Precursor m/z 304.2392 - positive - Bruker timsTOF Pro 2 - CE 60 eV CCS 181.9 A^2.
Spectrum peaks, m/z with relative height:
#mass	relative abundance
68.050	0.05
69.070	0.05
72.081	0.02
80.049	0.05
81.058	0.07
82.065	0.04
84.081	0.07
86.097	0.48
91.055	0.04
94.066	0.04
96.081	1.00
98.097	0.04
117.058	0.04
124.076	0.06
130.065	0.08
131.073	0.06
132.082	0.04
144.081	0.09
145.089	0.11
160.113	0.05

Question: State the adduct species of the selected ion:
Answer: [M+H]+
Question: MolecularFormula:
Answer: C18H29N3O
Question: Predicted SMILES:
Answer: Cc1ccccc1NC1CCN(CC(=O)NCC(C)C)CC1
